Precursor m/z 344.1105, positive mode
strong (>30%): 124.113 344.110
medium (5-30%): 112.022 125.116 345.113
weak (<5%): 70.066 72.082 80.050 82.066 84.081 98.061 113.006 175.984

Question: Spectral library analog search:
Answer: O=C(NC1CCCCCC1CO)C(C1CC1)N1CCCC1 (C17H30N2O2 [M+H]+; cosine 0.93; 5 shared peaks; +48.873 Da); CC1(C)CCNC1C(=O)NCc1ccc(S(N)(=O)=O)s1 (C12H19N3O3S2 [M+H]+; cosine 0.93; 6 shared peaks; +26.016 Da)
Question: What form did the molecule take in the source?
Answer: [M+H]+
Question: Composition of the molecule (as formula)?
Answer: C14H21N3O3S2
Question: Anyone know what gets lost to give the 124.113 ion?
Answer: C6H8N2O3S2
Question: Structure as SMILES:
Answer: NS(=O)(=O)c1ccc(CNC(=O)C(C2CC2)N2CCCC2)s1
Question: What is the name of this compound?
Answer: 2-cyclopropyl-2-(pyrrolidin-1-yl)-N-[(5-sulfamoylthiophen-2-yl)methyl]acetamide
Question: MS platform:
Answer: Bruker timsTOF Pro 2
Question: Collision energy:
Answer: stepped 20/40/60 eV
Question: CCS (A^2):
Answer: 182.5
